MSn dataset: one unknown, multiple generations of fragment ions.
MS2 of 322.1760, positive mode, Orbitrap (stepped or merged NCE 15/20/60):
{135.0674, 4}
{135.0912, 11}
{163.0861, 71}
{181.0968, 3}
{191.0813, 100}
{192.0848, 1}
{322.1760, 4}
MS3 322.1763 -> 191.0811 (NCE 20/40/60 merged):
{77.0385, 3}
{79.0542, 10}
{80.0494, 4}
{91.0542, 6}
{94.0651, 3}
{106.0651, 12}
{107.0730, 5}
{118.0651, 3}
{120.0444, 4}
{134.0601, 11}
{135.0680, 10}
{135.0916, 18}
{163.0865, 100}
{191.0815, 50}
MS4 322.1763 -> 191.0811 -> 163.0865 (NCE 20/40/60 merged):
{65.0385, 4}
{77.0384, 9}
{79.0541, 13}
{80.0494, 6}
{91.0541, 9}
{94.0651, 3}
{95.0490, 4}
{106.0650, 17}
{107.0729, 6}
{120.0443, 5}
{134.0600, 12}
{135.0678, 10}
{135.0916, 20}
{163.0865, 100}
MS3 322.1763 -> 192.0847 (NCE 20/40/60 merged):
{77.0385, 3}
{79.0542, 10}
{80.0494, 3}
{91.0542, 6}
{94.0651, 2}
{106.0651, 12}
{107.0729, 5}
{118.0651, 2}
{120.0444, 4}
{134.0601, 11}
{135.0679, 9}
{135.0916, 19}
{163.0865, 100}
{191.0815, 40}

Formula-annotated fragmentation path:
C16H24N3O4+ -(C6H13NO2)-> C10H11N2O2+ -(CO)-> C9H11N2O+
- Adduct: [M+H]+
- Formula: C16H23N3O4
- Any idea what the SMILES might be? C1CCCc2nn(CC(=O)NC(CC(C)C)C(=O)O)c(=O)cc21
